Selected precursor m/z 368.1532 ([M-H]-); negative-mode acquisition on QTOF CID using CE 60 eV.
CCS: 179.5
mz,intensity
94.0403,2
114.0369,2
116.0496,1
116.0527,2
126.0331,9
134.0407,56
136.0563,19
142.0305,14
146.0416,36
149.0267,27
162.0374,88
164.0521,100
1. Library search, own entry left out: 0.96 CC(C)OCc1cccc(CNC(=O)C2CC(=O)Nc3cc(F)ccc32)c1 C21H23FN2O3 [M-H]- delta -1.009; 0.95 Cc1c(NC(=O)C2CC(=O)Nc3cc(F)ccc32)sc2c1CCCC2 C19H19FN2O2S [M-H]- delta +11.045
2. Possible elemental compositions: C19H20FN5O2 (+1.0 ppm), C19H28FNOS2 (+2.3 ppm), C16H26F3NO3S (+5.2 ppm), C24H20FN3 (-9.9 ppm); 62 CHNOPSFCl formulas within 10 ppm
3. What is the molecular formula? C19H20FN5O2
4. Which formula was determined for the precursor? C19H19FN5O2-
5. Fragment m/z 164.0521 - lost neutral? C10H12N4O
6. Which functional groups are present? amide; lactam; benzene ring; piperidine; aryl fluoride
7. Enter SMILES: O=C1CC(C(=O)NC2CCCN(c3cccnn3)C2)c2ccc(F)cc2N1
